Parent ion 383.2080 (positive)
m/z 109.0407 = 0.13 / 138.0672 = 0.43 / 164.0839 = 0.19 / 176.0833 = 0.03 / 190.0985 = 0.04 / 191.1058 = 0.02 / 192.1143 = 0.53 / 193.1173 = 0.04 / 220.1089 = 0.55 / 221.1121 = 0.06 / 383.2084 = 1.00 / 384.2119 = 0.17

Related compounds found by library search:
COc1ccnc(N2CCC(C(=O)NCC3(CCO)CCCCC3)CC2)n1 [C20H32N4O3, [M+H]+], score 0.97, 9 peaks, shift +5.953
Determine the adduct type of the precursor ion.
[M+H]+
Possible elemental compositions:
C12H28FN8O3P (+0.3 ppm), C21H26N4O3 (+0.6 ppm), C17H30F3N2O2P (+2.7 ppm), C11H24F6N8 (-5.5 ppm), C12H31N8O2PS (-5.5 ppm); 61 CHNOPSFCl formulas within 10 ppm
What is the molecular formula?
C21H26N4O3
Structural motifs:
amide; methoxy; benzene ring; piperidine; pyrimidine
Tentative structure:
COc1ccnc(N2CCC(C(=O)N3CC(C)(C)Oc4ccccc43)CC2)n1
Instrument:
Bruker timsTOF Pro 2
Collision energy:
20/40/60 eV combined
Collision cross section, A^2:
193.5
